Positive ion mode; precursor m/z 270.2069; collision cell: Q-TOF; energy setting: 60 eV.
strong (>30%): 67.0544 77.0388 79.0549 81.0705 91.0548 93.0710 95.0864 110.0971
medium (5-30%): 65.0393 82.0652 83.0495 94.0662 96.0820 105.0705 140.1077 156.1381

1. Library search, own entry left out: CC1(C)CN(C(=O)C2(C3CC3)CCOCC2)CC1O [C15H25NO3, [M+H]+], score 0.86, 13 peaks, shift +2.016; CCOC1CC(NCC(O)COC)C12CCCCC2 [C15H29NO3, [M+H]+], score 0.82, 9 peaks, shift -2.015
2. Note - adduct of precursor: [M+H]+
3. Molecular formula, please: C15H27NO3
4. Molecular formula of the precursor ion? C15H28NO3+
5. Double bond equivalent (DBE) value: 3
6. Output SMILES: CC(C)C(O)CC(=O)N1CCC2(CCOCC2)CC1
7. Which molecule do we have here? 3-hydroxy-4-methyl-1-{3-oxa-9-azaspiro[5.5]undecan-9-yl}pentan-1-one
